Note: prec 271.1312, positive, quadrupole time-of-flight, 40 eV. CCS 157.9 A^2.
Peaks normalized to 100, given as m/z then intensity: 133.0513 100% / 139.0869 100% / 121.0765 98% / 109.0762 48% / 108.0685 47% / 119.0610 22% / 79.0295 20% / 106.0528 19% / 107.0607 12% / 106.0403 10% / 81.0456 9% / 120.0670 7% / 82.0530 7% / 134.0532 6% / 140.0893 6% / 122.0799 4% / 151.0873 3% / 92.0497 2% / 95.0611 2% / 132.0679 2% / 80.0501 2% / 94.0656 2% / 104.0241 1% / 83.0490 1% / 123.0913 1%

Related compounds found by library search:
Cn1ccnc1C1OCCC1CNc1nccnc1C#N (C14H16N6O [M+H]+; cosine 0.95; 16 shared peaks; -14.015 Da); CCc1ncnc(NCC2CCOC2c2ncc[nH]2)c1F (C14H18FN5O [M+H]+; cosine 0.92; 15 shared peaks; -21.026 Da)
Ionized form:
[M+H]+
Formula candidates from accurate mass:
C12H19ClN4O (-3.0 ppm), C13H14N6O (+3.8 ppm), C12H24ClFOS (+7.0 ppm), C9H20ClFN4O2 (-7.2 ppm); 27 CHNOPSFCl formulas within 10 ppm
MolecularFormula:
C13H14N6O
Q: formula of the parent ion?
C13H15N6O+
For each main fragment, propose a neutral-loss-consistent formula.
139.0869 C7H11N2O+; 133.0513 C6H5N4+; 121.0765 C7H9N2+; 109.0762 C6H9N2+; 108.0685 C6H8N2+
m/z 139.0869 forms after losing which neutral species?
C6H4N4
Any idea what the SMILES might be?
N#Cc1nccnc1NCC1CCOC1c1ncc[nH]1
